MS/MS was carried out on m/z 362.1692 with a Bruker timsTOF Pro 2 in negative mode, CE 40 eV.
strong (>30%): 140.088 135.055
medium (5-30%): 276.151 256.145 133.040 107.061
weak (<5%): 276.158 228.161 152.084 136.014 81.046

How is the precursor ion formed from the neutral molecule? [M+HCOO]-. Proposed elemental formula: C15H22F3N3O. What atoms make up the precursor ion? C16H23F3N3O3-. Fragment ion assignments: 140.088 C8H11FN-; 135.055 C7H7N2O-; 133.040 C7H5N2O-. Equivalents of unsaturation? 5. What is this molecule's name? 3-(1-methyl-1H-pyrazol-5-yl)-N-[(1S,2S)-2-(2,2,2-trifluoroethyl)cyclohexyl]propanamide. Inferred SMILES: c1cc(CCC(=O)NC2CCCCC2CC(F)(F)F)n(C)n1.
